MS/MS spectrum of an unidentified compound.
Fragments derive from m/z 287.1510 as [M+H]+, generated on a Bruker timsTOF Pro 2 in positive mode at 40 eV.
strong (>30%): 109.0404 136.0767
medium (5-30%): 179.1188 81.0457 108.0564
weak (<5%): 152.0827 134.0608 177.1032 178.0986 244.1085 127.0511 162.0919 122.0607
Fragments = 179.1188 C10H15N2O+; 152.0827 C7H10N3O+; 136.0767 C8H10NO+; 134.0608 C8H8NO+; 109.0404 C5H5N2O+; 108.0564 C5H6N3+; 81.0457 C4H5N2+
Formula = C15H18N4O2
Rdbe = 9
Groups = amide; phenol; aniline nitrogen; benzene ring; piperazine; imidazole
Smiles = Cc1nc(C(=O)N2CCN(c3cccc(O)c3)CC2)c[nH]1
